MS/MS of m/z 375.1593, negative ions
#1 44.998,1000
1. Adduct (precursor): [M+HCOO]-
2. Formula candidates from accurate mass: C18H23ClN4 (-0.1 ppm), C15H26N2O4S (-0.7 ppm), C16H27O5P (+4.5 ppm); 24 CHNOPSFCl formulas within 5 ppm
3. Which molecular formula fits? C15H26N2O4S
4. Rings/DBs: 4
5. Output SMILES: COC1(CNC(=O)C2CC=CCC2)CCN(S(C)(=O)=O)CC1
6. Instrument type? Orbitrap ID-X
7. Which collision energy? stepped or merged NCE 15/20/60
